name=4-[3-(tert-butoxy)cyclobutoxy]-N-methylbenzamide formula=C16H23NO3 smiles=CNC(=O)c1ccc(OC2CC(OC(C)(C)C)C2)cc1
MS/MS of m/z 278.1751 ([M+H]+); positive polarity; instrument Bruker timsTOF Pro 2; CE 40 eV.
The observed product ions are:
- M, 5 to 30%: 152.071 [C8H10NO2+], 93.034 [C6H5O+], 95.049 [C6H7O+]
- S, over 30%: 121.029 [C7H5O2+]
CCS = 179.1
